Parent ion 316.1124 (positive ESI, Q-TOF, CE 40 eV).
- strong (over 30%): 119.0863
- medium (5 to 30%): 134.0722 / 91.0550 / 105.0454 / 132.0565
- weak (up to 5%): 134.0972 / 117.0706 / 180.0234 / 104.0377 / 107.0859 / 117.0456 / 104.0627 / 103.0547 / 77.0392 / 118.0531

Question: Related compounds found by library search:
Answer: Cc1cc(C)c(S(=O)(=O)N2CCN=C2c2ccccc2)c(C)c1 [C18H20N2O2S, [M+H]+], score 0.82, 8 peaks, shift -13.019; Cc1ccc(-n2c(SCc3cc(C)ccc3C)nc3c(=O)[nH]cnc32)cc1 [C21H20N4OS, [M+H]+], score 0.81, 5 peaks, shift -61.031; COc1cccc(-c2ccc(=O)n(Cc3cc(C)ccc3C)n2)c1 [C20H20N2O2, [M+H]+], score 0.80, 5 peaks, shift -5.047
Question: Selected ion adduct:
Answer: [M+H]+
Question: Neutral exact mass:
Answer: 315.1041
Question: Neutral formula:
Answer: C16H17N3O2S
Question: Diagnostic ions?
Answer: 91.0550 = benzyl/tropylium
Question: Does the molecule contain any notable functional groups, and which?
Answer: nitrile; sulfonamide; benzene ring; pyridine
Question: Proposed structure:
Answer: Cc1ccc(CS(=O)(=O)NCc2cncc(C#N)c2)cc1C
